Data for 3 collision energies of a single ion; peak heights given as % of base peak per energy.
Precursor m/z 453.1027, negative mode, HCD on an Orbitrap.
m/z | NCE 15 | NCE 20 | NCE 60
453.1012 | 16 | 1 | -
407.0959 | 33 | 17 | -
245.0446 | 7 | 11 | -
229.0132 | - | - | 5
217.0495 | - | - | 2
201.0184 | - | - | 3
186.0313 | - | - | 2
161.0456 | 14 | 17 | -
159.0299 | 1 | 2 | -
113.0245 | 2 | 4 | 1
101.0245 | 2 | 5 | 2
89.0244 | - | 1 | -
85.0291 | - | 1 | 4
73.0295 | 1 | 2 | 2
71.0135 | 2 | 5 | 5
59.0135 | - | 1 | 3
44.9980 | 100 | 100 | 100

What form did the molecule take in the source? [M+HCOO]-
Product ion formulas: 407.0959 C19H19O10-, 245.0446 C13H9O5-, 161.0456 C6H9O5-, 44.9980 CHO2-
Determine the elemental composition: C19H20O10
Which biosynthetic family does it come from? Polyketides; Chromanes
Molecule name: Khelloside
SMILES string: COc1c2ccoc2cc2oc(COC3OC(CO)C(O)C(O)C3O)cc(=O)c12
Where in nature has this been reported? Ammi visnaga
